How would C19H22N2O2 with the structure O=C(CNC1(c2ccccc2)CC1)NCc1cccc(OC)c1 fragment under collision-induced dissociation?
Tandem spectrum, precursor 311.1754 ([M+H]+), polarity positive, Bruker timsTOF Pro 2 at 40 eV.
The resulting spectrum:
strong (>30%): 91.0544 121.0651
medium (5-30%): 77.0389 115.0543 117.0702 146.0968
weak (<5%): 78.0463 106.0414 118.0649
Ion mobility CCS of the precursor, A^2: 184.2
